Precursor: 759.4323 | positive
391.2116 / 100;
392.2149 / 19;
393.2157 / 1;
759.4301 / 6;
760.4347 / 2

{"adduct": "[2M+Na]+", "formula": "C21H28N4O2", "precursor_ion": "C42H56N8NaO4+", "instrument": "Bruker timsTOF Pro 2", "collision_energy": "20 eV", "ccs": "275.4"}
